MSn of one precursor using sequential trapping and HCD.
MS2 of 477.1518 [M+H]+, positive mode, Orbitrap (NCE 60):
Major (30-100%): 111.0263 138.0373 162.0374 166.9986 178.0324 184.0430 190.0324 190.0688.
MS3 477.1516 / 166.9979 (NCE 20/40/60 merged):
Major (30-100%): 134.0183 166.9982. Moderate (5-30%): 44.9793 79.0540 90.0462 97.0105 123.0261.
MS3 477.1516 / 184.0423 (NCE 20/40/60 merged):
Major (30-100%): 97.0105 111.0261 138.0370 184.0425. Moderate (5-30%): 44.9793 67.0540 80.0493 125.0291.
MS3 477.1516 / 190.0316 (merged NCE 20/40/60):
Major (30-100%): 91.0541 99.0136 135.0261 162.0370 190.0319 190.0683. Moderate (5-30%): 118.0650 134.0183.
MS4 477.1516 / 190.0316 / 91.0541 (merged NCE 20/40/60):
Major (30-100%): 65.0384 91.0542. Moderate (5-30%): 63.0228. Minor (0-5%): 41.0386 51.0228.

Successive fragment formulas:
C23H29N2O5S2+, minus C15H22N2O5 gives C8H7S2+
C23H29N2O5S2+, minus C15H19NO3S gives C8H10NO2S+
C23H29N2O5S2+, minus C13H21NO4S gives C10H8NOS+, minus C3HNOS gives C7H7+
1. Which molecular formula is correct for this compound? C23H28N2O5S2
2. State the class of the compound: Carboxylic acids and derivatives / Amino acids, peptides, and analogues
3. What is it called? Temocapril
4. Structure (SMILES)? CCOC(=O)C(CCc1ccccc1)NC1CSC(c2cccs2)CN(CC(=O)O)C1=O
